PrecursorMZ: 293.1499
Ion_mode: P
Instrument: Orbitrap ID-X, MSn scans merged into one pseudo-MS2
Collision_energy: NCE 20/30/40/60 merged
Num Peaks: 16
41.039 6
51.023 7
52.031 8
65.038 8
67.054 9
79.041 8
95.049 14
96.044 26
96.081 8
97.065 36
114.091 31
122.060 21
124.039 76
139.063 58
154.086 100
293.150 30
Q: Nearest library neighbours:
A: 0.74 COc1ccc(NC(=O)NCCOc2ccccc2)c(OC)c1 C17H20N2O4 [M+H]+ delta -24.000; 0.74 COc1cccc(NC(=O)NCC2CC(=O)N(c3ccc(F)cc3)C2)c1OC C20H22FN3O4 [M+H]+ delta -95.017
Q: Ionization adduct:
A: [M+H-H2O]+
Q: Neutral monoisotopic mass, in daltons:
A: 310.1529
Q: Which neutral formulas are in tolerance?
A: C15H28ClFOS (-0.5 ppm), C15H22N2O5 (+1.0 ppm), C16H26N2S2 (-1.8 ppm), C18H27ClS (+3.2 ppm); 17 CHNOPSFCl formulas within 5 ppm
Q: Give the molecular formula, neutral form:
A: C15H22N2O5
Q: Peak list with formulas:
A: 154.086 C8H12NO2+; 139.063 C7H9NO2+; 124.039 C6H6NO2+; 122.060 C7H8NO+; 114.091 C6H12NO+; 97.065 C6H9O+; 96.044 C5H6NO+; 95.049 C6H7O+
Q: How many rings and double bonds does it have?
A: 6
Q: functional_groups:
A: alcohol; methoxy; urea; benzene ring
Q: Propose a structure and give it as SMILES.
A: COc1ccc(NC(=O)NCC2(O)CCOCC2)c(OC)c1
